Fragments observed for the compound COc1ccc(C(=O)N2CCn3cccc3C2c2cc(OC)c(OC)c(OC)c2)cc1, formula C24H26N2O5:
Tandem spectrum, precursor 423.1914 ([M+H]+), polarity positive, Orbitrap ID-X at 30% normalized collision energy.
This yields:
strong (>30%): 135.0440
medium (5-30%): 178.0863 246.1125
weak (<5%): 228.1021 272.1282
